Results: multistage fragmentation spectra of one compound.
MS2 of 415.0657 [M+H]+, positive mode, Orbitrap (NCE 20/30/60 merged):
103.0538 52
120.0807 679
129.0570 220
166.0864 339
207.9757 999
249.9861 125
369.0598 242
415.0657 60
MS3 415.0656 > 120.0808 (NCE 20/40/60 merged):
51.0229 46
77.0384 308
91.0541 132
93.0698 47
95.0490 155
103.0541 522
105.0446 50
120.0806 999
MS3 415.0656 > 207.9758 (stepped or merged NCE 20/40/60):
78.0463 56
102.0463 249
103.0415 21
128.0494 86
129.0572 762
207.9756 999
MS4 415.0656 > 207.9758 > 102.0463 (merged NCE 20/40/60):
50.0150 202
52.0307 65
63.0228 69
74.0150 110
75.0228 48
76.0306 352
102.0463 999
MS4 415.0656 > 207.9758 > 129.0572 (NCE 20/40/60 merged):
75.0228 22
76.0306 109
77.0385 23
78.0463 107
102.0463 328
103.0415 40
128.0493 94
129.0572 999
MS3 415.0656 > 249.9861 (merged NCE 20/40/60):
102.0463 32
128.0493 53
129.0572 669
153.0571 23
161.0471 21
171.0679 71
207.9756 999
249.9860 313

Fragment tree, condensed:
C20H20BrN2O3+ -(C12H10BrNO3)-> C8H10N+
C20H20BrN2O3+ -(C11H13NO3)-> C9H7BrN+ -(CHBrN)-> C8H6+
C20H20BrN2O3+ -(C11H13NO3)-> C9H7BrN+ -(Br)-> C9H7N+
C20H20BrN2O3+ -(C9H11NO2)-> C11H9BrNO+
FORMULA: C20H19BrN2O3
SMILES: O=C(CCn1ccc2c(Br)cccc21)NC(Cc1ccccc1)C(=O)O
